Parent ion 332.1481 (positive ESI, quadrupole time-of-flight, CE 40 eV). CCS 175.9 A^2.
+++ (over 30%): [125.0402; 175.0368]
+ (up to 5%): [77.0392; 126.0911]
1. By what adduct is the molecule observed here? [M+H]+
2. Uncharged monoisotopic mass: 331.1395
3. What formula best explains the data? C16H20F3NO3
4. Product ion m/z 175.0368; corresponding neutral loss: C8H15NO2
5. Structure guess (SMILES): Fc1cc(CN2CCOC3(CCOCC3)C2)ccc1OC(F)F
6. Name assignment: 4-{[4-(difluoromethoxy)-3-fluorophenyl]methyl}-1,9-dioxa-4-azaspiro[5.5]undecane
